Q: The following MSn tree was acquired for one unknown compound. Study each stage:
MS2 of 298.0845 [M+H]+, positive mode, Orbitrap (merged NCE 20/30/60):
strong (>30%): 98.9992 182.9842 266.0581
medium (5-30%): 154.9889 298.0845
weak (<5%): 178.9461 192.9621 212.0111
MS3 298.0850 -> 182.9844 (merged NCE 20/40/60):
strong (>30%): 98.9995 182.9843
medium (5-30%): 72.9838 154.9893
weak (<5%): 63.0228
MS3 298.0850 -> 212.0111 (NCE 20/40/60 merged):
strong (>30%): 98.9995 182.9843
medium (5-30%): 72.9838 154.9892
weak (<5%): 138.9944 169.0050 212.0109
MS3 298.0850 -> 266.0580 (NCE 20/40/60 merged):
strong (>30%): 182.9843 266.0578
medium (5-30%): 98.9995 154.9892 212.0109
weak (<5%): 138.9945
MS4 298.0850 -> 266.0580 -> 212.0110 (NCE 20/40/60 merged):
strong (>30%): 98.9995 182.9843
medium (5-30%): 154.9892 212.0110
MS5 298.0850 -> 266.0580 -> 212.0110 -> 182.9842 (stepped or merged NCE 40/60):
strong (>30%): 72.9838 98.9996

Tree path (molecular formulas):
C14H17ClNO4+ -(C6H13NO)-> C8H4ClO3+
C14H17ClNO4+ -(C5H10O)-> C9H7ClNO3+
C14H17ClNO4+ -(CH4O)-> C13H13ClNO3+ -(C4H6)-> C9H7ClNO3+ -(CH3N)-> C8H4ClO3+
- Neutral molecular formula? C14H16ClNO4
- Structure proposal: COC1CCN(C(=O)c2ccc(C(=O)O)cc2Cl)CC1
